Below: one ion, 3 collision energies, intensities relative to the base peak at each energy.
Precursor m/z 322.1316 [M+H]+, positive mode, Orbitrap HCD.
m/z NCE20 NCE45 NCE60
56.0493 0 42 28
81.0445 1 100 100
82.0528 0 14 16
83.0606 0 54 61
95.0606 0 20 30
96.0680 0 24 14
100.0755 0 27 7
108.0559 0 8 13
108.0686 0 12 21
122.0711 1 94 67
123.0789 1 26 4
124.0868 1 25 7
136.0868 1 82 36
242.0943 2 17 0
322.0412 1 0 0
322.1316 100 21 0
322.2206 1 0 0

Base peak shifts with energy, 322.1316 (C16H21ClN3O2+) first, then 81.0445 (C4H5N2+) at the top of the ramp.
Question: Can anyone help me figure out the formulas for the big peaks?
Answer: 242.0943 C12H17ClNO2+; 136.0868 C7H10N3+; 124.0868 C6H10N3+; 123.0789 C6H9N3+; 122.0711 C6H8N3+; 108.0686 C6H8N2+; 108.0559 C5H6N3+; 100.0755 C5H10NO+
Question: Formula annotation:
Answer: C16H20ClN3O2
Question: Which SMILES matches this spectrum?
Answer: Cc1ccc(Cl)c(OCC(O)CN2CCn3cncc3C2)c1
